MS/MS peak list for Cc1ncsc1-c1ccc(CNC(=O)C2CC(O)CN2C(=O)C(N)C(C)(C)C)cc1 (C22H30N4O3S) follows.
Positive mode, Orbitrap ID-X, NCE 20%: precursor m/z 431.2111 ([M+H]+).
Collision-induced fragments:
moderate, 5–30 %: 86.0597 [C4H8NO+] 86.0961 [C5H12N+] 188.0525 [C11H10NS+] 199.1438 [C10H19N2O2+] 227.1391 [C11H19N2O3+]. major, > 30 %: 318.1274 [C16H20N3O2S+].
